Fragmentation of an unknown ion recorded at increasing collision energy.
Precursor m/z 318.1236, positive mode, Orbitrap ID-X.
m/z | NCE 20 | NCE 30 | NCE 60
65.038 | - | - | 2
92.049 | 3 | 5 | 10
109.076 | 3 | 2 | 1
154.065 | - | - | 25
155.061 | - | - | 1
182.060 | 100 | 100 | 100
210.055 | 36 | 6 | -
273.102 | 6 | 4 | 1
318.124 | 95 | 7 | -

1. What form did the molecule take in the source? [M+H]+
2. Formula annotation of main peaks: 210.055 C13H8NO2+; 182.060 C12H8NO+; 154.065 C11H8N+; 92.049 C6H6N+
3. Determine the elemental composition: C19H15N3O2
4. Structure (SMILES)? O=C(CN1C(=O)c2cccc3cccc1c23)NCc1cccnc1
